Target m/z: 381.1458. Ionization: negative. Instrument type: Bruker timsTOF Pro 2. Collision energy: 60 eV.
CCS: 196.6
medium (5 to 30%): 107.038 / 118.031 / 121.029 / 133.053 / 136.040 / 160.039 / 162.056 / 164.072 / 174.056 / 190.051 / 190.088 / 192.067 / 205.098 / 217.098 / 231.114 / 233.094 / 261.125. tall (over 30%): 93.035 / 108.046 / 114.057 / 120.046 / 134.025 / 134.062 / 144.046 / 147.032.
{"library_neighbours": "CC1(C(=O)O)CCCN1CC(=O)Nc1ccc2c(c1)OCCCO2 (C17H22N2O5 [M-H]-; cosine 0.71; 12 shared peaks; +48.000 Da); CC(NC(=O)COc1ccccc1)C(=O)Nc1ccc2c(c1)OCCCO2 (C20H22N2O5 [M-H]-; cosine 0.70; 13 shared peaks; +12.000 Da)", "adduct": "[M-H]-", "formula": "C21H22N2O5", "precursor_ion": "C21H21N2O5-", "name": "N-(3,4-dihydro-2H-1,5-benzodioxepin-7-yl)-1-(2-hydroxybenzoyl)pyrrolidine-2-carboxamide", "smiles": "O=C(Nc1ccc2c(c1)OCCCO2)C1CCCN1C(=O)c1ccccc1O"}
